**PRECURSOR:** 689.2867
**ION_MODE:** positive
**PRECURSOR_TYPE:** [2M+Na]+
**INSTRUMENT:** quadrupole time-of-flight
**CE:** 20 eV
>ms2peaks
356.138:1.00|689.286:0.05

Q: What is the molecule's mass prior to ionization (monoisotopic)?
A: 333.1477
Q: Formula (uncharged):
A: C20H19N3O2
